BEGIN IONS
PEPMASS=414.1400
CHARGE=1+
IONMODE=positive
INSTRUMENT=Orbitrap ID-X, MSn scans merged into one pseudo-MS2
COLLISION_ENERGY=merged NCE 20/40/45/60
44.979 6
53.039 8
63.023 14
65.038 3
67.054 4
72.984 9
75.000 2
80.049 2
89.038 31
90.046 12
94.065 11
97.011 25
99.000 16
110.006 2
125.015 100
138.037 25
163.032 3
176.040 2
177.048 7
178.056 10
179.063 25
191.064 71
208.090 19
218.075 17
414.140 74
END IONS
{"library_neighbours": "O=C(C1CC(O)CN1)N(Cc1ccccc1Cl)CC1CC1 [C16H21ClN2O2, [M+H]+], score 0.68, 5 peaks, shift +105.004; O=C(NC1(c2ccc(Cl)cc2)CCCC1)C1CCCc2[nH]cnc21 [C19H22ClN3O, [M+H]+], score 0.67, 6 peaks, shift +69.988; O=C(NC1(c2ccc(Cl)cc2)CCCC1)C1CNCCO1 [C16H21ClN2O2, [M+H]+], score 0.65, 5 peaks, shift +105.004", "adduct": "[M+H]+", "formula": "C22H24ClN3OS", "rdbe": "12", "smiles": "Cn1cc(-c2cccs2)nc1CCNC(=O)C1(c2ccc(Cl)cc2)CCCC1"}
